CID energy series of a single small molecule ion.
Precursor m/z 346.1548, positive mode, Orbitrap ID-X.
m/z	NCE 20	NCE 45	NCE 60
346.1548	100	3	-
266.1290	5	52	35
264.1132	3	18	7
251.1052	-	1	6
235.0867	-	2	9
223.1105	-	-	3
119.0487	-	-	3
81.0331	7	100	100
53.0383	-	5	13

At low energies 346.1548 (C21H20N3O2+) dominates the spectrum; 81.0331 (C5H5O+) does so at high energies.
adduct	[M+H]+
fragments	266.1290 C16H16N3O+; 264.1132 C16H14N3O+; 81.0331 C5H5O+; 53.0383 C4H5+
formula	C21H19N3O2
smiles	COc1ccc(-c2nc(N(C)Cc3ccco3)c3ccccc3n2)cc1
name	N-[(FURAN-2-YL)METHYL]-2-(4-METHOXYPHENYL)-N-METHYLQUINAZOLIN-4-AMINE
